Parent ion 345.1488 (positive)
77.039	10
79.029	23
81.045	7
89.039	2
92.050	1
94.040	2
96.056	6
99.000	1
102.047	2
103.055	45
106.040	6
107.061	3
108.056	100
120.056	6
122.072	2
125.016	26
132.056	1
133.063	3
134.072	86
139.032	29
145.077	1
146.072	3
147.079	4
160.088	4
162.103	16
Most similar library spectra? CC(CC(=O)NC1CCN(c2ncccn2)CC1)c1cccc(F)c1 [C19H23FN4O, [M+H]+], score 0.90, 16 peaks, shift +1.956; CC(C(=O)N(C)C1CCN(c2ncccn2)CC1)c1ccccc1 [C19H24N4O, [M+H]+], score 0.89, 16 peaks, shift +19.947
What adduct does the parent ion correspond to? [M+H]+
Candidate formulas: C11H20F4N6S (+2.6 ppm), C18H21ClN4O (+3.3 ppm), C13H26F2N2O2S2 (+3.3 ppm), C13H26FO7P (+4.4 ppm); 71 CHNOPSFCl formulas within 10 ppm
Deduce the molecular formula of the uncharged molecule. C18H21ClN4O
Parent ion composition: C18H22ClN4O+
Which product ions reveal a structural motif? 125.016 = chlorobenzyl, 77.039 = phenyl
Annotation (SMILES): O=C(CCc1ccccc1Cl)NC1CCN(c2ncccn2)CC1
Name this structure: 3-(2-chlorophenyl)-N-[1-(pyrimidin-2-yl)piperidin-4-yl]propanamide
MS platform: Bruker timsTOF Pro 2
CE: 60 eV
Collision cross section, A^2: 172.3
